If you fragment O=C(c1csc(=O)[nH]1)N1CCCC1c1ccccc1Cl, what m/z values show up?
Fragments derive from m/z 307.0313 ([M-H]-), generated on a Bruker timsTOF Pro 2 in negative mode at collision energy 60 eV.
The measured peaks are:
big peaks, > 30 %: [70.983 97.971]
mid-size peaks, 5–30 %: [83.967 69.976 111.001 99.986 124.980 140.979 140.975 167.029]
small peaks, ≤ 5 %: [126.973 65.998 127.979 217.982 152.018 92.050]
CCS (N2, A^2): 171.9
